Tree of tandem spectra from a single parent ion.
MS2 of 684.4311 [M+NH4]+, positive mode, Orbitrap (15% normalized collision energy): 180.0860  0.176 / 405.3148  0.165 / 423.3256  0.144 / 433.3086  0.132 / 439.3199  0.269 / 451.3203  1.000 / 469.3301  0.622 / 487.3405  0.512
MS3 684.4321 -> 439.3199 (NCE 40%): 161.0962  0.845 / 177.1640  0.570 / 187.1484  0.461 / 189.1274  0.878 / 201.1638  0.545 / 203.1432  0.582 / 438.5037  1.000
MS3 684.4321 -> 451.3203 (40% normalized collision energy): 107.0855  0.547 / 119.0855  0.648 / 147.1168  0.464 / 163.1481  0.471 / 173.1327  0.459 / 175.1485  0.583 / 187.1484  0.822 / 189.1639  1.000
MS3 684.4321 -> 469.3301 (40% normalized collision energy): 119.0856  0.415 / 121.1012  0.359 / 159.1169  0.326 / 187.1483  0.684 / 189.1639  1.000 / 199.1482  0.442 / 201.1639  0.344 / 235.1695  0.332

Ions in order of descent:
C36H62NO11+ -(C7H19NO8)-> C29H43O3+
C36H62NO11+ -(C6H19NO8)-> C30H43O3+
C36H62NO11+ -(C6H17NO7)-> C30H45O4+
Q: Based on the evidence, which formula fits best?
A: C36H58O11
Q: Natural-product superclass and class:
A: Terpenoids / Triterpenoids / Oleanane triterpenoids
Q: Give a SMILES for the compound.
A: CC1(C)CCC2(C(=O)OC3OC(CO)C(O)C(O)C3O)CCC3(C)C(=CCC4C5(C)CC(O)C(O)C(C)(CO)C5C(O)CC43C)C2C1
Q: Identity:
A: chebuloside II
